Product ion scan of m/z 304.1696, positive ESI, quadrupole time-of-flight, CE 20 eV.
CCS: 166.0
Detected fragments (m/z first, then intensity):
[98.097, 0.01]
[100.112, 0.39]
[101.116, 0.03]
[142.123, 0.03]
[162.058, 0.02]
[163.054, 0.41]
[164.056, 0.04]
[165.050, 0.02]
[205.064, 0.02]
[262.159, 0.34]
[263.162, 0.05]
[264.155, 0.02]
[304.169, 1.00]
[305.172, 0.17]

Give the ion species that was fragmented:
[M+H]+
Neutral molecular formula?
C13H25N3O3S
Write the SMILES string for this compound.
CC(=O)N1CCCN(S(=O)(=O)N2CCCC(C)C2)CC1
